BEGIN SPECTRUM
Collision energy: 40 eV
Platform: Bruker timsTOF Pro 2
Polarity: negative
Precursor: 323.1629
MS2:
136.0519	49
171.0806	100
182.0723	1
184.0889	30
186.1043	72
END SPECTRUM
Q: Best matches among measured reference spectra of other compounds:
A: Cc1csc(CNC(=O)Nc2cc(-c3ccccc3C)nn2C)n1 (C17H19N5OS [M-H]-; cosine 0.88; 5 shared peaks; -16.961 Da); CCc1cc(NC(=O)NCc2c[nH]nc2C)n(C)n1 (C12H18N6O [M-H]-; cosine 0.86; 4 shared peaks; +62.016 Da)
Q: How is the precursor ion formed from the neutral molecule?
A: [M-H]-
Q: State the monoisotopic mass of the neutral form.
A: 324.1699
Q: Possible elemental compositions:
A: C17H20N6O (+1.0 ppm), C14H21FN6O2 (-2.5 ppm), C13H28N2O5S (-5.3 ppm), C11H22F2N6O3 (-6.1 ppm), C21H24O3 (-7.3 ppm); 34 CHNOPSFCl formulas within 10 ppm
Q: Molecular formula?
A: C17H20N6O
Q: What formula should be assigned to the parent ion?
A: C17H19N6O-
Q: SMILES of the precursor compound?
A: Cn1nc(-c2ccccc2C)cc1NC(=O)Nc1c(C)n[nH]c1C
